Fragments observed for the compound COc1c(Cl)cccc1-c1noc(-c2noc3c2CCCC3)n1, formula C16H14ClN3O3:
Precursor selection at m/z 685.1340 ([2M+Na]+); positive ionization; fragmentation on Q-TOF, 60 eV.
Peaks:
(122.0606 9) <C7H8NO+>
(150.0554 100)
(209.0116 10) <C9H6ClN2O2+>
